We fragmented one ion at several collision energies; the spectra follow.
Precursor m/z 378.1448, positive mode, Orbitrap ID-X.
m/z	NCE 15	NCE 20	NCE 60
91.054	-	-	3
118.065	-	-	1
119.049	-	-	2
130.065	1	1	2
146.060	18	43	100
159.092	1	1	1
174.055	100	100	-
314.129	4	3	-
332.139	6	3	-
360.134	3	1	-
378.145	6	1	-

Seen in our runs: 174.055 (C10H8NO2+) tops the low-energy scan, 146.060 (C9H8NO+) tops the high-energy scan.
1. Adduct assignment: [M+H]+
2. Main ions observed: 174.055 C10H8NO2+, 146.060 C9H8NO+
3. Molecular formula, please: C21H19N3O4
4. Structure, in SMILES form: O=C(CN1Cc2ccccc2C1=O)NC(Cc1c[nH]c2ccccc12)C(=O)O
